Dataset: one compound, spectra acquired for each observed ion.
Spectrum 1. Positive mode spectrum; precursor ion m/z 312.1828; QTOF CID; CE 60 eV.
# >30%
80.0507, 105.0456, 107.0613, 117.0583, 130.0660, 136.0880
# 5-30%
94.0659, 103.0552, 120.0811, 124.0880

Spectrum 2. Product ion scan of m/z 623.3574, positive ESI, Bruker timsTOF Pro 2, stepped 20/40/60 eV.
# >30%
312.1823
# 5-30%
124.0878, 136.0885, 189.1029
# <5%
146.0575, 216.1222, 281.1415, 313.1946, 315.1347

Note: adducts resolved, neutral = 311.1755 from 312.1828 as [M+H]+, 311.1751 from 623.3574 as [2M+H]+.
{"formula": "C17H21N5O", "fragments": "from the [2M+H]+ precursor, 312.1823 C17H22N5O+, 189.1029 C11H13N2O+, 136.0885 C7H10N3+, 124.0878 C6H10N3+", "smiles": "N1(C)C(=O)CC(CNc2ncc(C)c(C)n2)C1c1ccncc1"}
